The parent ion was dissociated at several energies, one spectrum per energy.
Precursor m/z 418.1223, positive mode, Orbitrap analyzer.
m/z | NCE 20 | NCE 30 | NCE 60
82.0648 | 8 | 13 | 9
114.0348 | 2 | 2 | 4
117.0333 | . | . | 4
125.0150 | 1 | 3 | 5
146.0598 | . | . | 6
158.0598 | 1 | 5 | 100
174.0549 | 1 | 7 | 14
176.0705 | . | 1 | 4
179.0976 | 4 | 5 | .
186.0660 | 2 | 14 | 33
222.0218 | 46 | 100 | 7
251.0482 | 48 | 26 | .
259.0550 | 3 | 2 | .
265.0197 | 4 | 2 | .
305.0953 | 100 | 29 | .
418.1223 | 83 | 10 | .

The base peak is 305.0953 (C15H17N2O3S+) when the collision energy is low and 158.0598 (C10H8NO+) when it is high.
{"adduct": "[M+H]+", "fragments": "305.0953 C15H17N2O3S+, 251.0482 C11H11N2O3S+, 222.0218 C10H8NO3S+, 158.0598 C10H8NO+, 82.0648 C5H8N+", "formula": "C20H20FN3O4S", "smiles": "Cc1nc(-c2ccc(S(=O)(=O)N3CCC(COc4ccc(F)cn4)C3)cc2)co1"}
